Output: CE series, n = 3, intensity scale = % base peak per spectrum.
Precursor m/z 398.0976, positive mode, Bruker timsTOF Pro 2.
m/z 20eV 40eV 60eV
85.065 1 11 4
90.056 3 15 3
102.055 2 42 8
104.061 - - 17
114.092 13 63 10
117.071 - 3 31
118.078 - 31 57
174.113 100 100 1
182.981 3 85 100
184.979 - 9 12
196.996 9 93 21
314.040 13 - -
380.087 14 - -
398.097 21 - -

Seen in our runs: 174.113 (C8H16NO3+) tops the low-energy scan, 182.981 (C8H8Br+) tops the high-energy scan.
{"adduct": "[M+H]+", "fragments": "380.087 C18H23BrNO3+; 314.040 C13H17BrNO3+; 196.996 C9H10Br+; 182.981 C8H8Br+; 174.113 C8H16NO3+; 118.078 C9H10+; 117.071 C9H9+; 114.092 C6H12NO+", "formula": "C18H24BrNO4", "smiles": "Cc1cc(CCC(=O)N(CCC(=O)O)C2CCOCC2)ccc1Br"}
